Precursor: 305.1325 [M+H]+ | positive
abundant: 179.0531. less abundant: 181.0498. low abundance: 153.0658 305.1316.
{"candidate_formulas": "C16H20N2O2S (+2.2 ppm), C11H15F3N6O (-2.4 ppm), C13H18F6O (-3.2 ppm), C16H17FN2O3 (+9.5 ppm); 42 CHNOPSFCl formulas within 10 ppm", "formula": "C16H20N2O2S", "fragments": "179.0531 C10H11OS+", "smiles": "Cc1cc(CN(C)C(=O)c2cc3c(s2)CCCCC3)no1", "instrument": "Bruker timsTOF Pro 2", "collision_energy": "20 eV", "ccs": "172.6"}
